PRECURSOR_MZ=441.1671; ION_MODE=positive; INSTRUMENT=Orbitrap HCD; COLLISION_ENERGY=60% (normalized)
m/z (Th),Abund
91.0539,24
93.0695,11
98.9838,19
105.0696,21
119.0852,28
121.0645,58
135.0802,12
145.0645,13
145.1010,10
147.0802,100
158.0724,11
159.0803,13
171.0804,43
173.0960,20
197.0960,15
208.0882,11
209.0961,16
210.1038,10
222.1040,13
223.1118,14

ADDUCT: [M+H]+
FORMULA: C21H29O8P
NAME: Prednisolone phosphate
SMILES: C12CCC3=CC(=O)C=CC3(C)C1C(O)CC1(C)C2CCC1(O)C(=O)COP(=O)(O)O
